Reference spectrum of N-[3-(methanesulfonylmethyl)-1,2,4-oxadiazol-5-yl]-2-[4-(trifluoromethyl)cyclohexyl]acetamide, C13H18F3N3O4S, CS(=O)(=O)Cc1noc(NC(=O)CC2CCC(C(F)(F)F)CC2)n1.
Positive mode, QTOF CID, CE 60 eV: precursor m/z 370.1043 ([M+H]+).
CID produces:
**+, <5%** 81.0695 [C6H9+] 109.0447 [C7H6F+] 117.0513 [C6H7F2+] 123.0422 [C5H6F3+]
**++, 5-30%** 79.0540 [C6H7+] 81.0004 [CH5O2S+] 97.0452 [C6H6F+] 98.0352 [C3H4N3O+] 103.0356 [C5H5F2+] 105.0697 [C8H9+] 123.0610 125.0760 [C8H10F+] 145.0829 [C8H11F2+] 178.0284 [C4H8N3O3S+]
**+++, >30%** 99.0430
Collision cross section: 184.3
